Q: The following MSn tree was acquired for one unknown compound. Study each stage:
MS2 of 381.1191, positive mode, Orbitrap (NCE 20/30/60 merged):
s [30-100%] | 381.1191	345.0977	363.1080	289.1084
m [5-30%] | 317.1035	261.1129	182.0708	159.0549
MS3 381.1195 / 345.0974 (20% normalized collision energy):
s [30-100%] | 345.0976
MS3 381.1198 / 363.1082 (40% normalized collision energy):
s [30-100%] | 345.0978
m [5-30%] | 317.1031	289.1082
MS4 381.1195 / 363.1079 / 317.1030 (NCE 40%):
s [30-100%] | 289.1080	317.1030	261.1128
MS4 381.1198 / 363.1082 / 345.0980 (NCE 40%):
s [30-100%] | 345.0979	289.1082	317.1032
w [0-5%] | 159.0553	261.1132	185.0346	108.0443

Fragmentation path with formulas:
C19H17N4O5+, minus H4O2 gives C19H13N4O3+
C19H17N4O5+, minus H2O gives C19H15N4O4+, minus CH2O2 gives C18H13N4O2+
C19H17N4O5+, minus H2O gives C19H15N4O4+, minus H2O gives C19H13N4O3+
Adduct	[M+H]+
Formula	C19H16N4O5
Smiles	O=C(O)Cc1ccc(Nc2nccc(Nc3ccc(O)c(C(=O)O)c3)n2)cc1
